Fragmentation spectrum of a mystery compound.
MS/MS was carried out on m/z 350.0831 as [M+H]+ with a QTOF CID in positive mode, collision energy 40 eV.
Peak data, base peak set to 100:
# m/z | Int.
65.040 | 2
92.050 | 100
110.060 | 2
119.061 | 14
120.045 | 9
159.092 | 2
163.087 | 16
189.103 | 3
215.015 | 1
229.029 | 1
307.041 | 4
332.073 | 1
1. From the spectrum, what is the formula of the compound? C17H17Cl2N3O
2. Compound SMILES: Cc1cccnc1C(=O)N1CCN(c2ccc(Cl)c(Cl)c2)CC1
